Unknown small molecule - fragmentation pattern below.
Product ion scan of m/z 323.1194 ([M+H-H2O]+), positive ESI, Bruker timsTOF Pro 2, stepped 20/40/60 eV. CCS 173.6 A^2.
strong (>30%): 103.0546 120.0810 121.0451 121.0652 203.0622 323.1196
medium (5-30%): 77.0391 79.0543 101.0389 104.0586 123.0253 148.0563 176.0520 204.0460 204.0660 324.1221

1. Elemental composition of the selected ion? C19H16FN2O2+
2. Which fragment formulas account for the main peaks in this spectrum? 203.0622 C11H8FN2O+; 120.0810 C8H10N+; 103.0546 C8H7+
3. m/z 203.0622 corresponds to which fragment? C11H8FN2O+
4. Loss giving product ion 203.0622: C8H8O
5. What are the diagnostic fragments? 77.0391 = phenyl
6. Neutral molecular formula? C19H17FN2O3
7. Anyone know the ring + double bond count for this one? 12
8. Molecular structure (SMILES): O=C(Cc1coc(-c2ccc(F)cc2)n1)NC(CO)c1ccccc1
